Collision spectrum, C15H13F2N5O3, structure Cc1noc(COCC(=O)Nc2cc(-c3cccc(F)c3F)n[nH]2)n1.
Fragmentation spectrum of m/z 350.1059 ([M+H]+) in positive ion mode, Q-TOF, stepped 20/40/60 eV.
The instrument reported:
m/z (Th)     I            Annotation
======================================
97.040       51
127.051      100
140.032      8
151.036      9
152.033      5
154.047      5
155.046      46           C6H7N2O3+
164.031      7            C9H4F2N+
166.047      5
179.044      12
180.051      17
181.058      14           C9H7F2N2+
196.069      24           C9H8F2N3+
206.053      6            C10H6F2N3+
208.069      96           C10H8F2N3+
236.064      20           C11H8F2N3O+
332.096      6            C15H12F2N5O2+
350.107      91           C15H14F2N5O3+
Collision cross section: 178.6
